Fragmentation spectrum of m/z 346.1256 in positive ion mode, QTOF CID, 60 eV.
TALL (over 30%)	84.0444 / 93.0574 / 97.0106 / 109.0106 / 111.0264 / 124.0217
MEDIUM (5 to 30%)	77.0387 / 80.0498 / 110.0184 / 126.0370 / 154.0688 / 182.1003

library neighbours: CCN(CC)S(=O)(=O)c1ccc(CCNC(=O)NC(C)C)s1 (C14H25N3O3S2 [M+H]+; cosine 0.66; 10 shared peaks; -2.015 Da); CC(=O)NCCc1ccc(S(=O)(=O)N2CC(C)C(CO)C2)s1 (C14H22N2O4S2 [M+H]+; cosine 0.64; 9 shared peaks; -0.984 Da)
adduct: [M+H]+
formula: C14H23N3O3S2
fragments: 126.0370 C6H8NS+; 124.0217 C6H6NS+; 111.0264 C6H7S+; 110.0184 C6H6S+; 109.0106 C6H5S+; 97.0106 C5H5S+; 84.0444 C4H6NO+
smiles: CCN(CC)S(=O)(=O)c1ccc(CCNC(=O)N2CCC2)s1
